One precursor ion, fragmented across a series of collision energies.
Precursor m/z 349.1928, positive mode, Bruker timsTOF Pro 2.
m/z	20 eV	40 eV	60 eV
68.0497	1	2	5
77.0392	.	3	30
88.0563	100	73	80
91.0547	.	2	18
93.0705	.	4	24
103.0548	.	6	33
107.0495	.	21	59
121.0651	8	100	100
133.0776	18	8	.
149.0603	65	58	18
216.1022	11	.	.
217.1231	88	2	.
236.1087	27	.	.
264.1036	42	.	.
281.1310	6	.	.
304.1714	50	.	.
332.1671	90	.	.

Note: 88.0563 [C4H7FN+] is the top peak at low CE, replaced by 121.0651 [C8H9O+] once the energy is high.
- Ion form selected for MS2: [M+H]+
- Annotated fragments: 332.1671 C19H23FNO3+; 304.1714 C18H23FNO2+; 264.1036 C14H15FNO3+; 236.1087 C13H15FNO2+; 216.1022 C13H14NO2+; 133.0776 C5H10FN2O+; 121.0651 C8H9O+; 107.0495 C7H7O+
- Which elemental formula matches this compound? C19H25FN2O3
- Deduced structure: NC(=O)C1CC(F)CN1C(=O)CCc1cccc(OC2CCCC2)c1
